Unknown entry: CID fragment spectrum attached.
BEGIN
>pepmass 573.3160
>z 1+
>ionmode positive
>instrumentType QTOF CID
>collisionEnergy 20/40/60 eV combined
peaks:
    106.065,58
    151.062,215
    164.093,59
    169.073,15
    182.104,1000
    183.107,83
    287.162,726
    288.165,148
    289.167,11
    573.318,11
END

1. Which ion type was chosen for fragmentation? [2M+H]+
2. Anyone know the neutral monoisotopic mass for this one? 286.1542
3. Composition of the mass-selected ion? C28H37N12O2+
4. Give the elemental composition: C14H18N6O
5. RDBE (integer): 9
6. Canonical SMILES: CC(c1cccnc1)N(C)C(=O)c1nc2n(n1)CCCN2
